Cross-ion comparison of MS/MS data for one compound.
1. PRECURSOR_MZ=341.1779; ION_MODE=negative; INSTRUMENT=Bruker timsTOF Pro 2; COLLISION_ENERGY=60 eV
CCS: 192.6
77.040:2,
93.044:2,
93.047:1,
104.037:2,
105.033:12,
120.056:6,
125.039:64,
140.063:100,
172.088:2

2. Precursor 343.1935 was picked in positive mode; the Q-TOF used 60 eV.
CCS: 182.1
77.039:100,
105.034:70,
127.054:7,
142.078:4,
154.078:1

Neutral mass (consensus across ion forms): 342.1852 from 341.1779 as [M-H]-, 342.1862 from 343.1935 as [M+H]+
What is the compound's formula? C19H23FN4O. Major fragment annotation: from the [M+H]+ precursor, 142.078 C6H9FN3+, 105.034 C7H5O+, 77.039 C6H5+. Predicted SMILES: C1(CNc2ncnc(CC)c2F)CCN(C(=O)c2ccccc2)CC1.
